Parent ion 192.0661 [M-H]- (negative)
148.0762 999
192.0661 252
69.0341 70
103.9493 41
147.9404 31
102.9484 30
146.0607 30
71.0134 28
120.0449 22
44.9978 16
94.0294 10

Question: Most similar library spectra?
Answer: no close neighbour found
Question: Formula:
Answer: C10H11NO3
Question: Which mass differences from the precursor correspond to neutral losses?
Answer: CO2 (carbon dioxide) to 148.0762; CH2O2 (formic acid (or H2O + CO)) to 146.0607
Question: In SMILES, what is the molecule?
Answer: c1(C2(O)CC(C(=O)O)C2)cccnc1
Question: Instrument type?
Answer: Orbitrap ID-X
Question: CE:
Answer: NCE 15/20/60 merged
